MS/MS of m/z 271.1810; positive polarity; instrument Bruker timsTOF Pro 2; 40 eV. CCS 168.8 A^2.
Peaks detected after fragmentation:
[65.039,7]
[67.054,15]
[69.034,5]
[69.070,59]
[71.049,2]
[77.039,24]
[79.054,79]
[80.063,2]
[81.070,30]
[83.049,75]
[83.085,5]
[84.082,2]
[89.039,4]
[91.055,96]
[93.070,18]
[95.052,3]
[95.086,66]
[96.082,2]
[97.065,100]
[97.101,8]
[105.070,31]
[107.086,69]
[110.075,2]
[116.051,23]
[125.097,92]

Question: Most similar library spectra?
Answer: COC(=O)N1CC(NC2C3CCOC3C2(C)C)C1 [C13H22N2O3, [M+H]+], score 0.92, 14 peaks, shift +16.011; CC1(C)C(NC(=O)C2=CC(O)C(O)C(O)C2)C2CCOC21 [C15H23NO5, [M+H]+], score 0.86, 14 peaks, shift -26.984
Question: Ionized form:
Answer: [M+H]+
Question: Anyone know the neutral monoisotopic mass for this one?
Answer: 270.1732
Question: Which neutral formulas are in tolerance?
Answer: C17H22N2O (+1.9 ppm), C14H23FN2O2 (-2.3 ppm), C7H23FN8S (-4.9 ppm), C11H24F2N2O3 (-6.6 ppm), C10H19FN8 (+7.6 ppm); 10 CHNOPSFCl formulas within 10 ppm
Question: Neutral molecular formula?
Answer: C17H22N2O
Question: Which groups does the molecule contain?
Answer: tertiary amine, nitrile, benzene ring
Question: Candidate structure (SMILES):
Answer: C1COC2C1C(N(C)Cc1ccc(C#N)cc1)C2(C)C
